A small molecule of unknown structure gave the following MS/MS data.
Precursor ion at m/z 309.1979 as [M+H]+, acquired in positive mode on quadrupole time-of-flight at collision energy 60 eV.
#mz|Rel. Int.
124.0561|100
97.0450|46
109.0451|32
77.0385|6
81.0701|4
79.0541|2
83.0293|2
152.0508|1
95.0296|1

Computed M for [M+H]+: 309.1979 - 1.0073 = 308.1906
10 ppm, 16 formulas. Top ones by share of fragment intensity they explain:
C17H25FN2O2 +2.0 ppm, 100%
C12H28N4O3S +7.8 ppm, 55%
C12H23F3N6 -9.8 ppm, 28%
The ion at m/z 97.0450 discriminates the candidates: C17H25FN2O2 gives C6H6F+, while C12H28N4O3S offers no subformula.
Best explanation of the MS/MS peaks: C17H25FN2O2 (+2.0 ppm, RDBE 6).
Which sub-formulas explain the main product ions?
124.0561 C7H7FN+, loss of C10H19NO2
109.0451 C7H6F+, loss of C10H20N2O2; fluorobenzyl
97.0450 C6H6F+, loss of C11H20N2O2
81.0701 C6H9+, loss of C11H17FN2O2
77.0385 C6H5+, loss of C11H21FN2O2; phenyl
What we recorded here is 2-({[(2S,3R)-2-tert-butyloxolan-3-yl]methyl}amino)-2-(4-fluorophenyl)acetamide, with formula C17H25FN2O2 and SMILES CC(C)(C)C1OCCC1CNC(C(N)=O)c1ccc(F)cc1.
No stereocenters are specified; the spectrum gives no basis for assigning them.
